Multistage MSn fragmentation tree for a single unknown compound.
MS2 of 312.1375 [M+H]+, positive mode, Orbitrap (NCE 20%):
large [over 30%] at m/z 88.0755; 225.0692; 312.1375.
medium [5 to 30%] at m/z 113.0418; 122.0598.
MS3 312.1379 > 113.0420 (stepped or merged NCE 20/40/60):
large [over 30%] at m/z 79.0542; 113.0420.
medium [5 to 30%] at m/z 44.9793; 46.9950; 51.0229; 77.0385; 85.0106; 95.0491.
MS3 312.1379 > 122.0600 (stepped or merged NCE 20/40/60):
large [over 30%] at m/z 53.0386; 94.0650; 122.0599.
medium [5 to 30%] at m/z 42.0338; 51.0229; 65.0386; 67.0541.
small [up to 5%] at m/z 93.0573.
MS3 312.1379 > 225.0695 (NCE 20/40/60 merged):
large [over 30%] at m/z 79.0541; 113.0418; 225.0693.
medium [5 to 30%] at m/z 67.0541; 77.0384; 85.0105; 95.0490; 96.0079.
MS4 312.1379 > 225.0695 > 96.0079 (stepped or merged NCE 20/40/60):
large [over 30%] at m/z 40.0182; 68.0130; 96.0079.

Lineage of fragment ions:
C14H22N3O3S+ -(C8H13N3O3)-> C6H9S+
C14H22N3O3S+ -(C7H14N2O2S)-> C7H8NO+
C14H22N3O3S+ -(C4H9NO)-> C10H13N2O2S+ -(C6H11NS)-> C4H2NO2+
FORMULA	C14H21N3O3S
SMILES	O=C(NCC1(N2CCOCC2)CCSCC1)c1ccno1
